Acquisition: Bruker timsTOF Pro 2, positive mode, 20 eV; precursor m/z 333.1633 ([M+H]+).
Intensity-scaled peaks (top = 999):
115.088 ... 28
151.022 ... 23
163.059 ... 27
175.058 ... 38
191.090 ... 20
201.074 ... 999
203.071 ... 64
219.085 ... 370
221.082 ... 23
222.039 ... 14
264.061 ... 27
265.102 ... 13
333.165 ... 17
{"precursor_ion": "C18H25N2O2S+", "fragments": "219.085 C13H15OS+, 201.074 C13H13S+, 175.058 C11H11S+", "formula": "C18H24N2O2S", "groups": "amide; lactam; thioether; benzene ring", "name": "1-[2-(cyclopentylsulfanyl)-5-methylbenzoyl]-1,4-diazepan-5-one", "smiles": "S(c1ccc(C)cc1C(=O)N1CCNC(=O)CC1)C1CCCC1"}
